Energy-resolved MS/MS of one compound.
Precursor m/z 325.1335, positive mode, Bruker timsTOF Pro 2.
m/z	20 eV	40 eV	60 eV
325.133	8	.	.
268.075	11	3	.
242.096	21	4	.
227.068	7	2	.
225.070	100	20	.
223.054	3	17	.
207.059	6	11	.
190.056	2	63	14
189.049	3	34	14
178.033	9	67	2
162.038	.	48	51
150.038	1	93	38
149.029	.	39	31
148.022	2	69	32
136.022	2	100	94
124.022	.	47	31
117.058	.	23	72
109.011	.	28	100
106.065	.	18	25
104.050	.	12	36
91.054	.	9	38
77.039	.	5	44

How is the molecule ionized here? [M+H]+. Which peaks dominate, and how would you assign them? 268.075 C11H14N3O3S+, 242.096 C10H16N3O2S+, 225.070 C10H13N2O2S+, 223.054 C10H11N2O2S+, 207.059 C10H11N2OS+, 190.056 C10H10N2S+, 189.049 C10H9N2S+, 178.033 C9H8NOS+. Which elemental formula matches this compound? C14H20N4O3S. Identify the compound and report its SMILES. C1CN(c2ccccc2S(N)(=O)=O)CCN1C(=O)NC1CC1.
